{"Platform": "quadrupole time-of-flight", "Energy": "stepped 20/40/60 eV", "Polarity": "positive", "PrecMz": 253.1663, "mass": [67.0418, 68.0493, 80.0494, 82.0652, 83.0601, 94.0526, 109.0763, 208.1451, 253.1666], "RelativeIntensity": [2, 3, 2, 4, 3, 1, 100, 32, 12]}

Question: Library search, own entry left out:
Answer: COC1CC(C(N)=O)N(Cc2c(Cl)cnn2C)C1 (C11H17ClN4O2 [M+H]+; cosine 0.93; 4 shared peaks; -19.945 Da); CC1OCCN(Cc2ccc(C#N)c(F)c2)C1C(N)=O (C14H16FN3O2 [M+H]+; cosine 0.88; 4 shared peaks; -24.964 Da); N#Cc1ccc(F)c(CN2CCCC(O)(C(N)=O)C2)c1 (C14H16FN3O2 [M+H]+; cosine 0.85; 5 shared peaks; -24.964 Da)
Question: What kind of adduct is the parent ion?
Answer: [M+H]+
Question: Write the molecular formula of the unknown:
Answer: C12H20N4O2
Question: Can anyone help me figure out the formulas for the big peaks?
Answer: 208.1451 C11H18N3O+, 109.0763 C6H9N2+, 83.0601 C4H7N2+, 82.0652 C5H8N+
Question: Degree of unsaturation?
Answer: 5
Question: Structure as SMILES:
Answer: CC1OCCN(CCc2cnn(C)c2)C1C(N)=O
